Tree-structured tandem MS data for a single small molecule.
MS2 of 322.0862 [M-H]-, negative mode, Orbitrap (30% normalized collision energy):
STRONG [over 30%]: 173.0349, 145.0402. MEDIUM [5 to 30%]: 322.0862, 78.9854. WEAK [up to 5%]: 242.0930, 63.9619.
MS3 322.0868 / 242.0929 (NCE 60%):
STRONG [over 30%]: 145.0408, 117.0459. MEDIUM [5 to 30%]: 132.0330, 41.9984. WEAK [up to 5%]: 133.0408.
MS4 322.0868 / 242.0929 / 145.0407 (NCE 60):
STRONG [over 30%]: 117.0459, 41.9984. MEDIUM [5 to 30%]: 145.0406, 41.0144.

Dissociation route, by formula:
C14H16N3O4S-, minus CH4O2S gives C13H12N3O2-, minus C5H7NO gives C8H5N2O-
- Top-ranked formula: C14H17N3O4S
- What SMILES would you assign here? O=C(Cn1c(=O)[nH]c2ccccc21)N1CCC(S(C)(=O)=O)C1
